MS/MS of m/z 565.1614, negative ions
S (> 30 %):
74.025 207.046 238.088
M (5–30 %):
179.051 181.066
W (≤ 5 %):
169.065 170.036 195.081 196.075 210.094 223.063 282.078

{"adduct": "[2M-H]-", "neutral_mass": "283.0845", "formula": "C16H13NO4", "fragments": "238.088 C15H12NO2-, 207.046 C14H7O2-, 181.066 C13H9O-, 179.051 C13H7O-, 74.025 C2H4NO2-", "smiles": "O=C(O)CNC(=O)Cc1cc2c(ccc3ccccc32)o1", "instrument": "Bruker timsTOF Pro 2", "collision_energy": "60 eV", "ccs": "221.7"}
